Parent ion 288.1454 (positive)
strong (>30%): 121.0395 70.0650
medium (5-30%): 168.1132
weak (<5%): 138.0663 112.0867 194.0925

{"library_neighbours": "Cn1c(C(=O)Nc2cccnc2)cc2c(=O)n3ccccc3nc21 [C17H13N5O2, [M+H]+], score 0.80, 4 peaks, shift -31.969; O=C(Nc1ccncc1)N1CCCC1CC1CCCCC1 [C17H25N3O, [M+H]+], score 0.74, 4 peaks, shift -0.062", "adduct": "[M+H]+", "neutral_mass": "287.1382", "formula": "C14H17N5O2", "fragments": "168.1132 C8H14N3O+; 121.0395 C6H5N2O+; 70.0650 C4H8N+", "smiles": "CCc1nc(C2CCCN2C(=O)Nc2ccncc2)no1", "instrument": "Orbitrap ID-X", "collision_energy": "30% (normalized)"}
